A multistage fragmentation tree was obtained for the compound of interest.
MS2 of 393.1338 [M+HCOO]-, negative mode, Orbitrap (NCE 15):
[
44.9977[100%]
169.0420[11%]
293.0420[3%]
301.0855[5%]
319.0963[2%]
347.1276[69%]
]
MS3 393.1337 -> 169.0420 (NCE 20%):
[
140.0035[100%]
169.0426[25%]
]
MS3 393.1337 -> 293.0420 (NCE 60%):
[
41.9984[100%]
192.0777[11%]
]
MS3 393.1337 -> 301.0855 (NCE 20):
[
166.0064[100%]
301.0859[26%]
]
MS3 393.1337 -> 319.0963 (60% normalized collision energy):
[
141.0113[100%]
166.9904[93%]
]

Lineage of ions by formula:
C18H22ClN4O4- -(C9H12N4O3)-> C9H10ClO-
C18H22ClN4O4- -(C3H8O3)-> C15H14ClN4O-
C18H22ClN4O4- -(C3H6O2)-> C15H16ClN4O2-
{"formula": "C17H21ClN4O2", "smiles": "CCOc1c(Cl)cccc1CC(=O)NC1CCc2nnn(C)c2C1"}
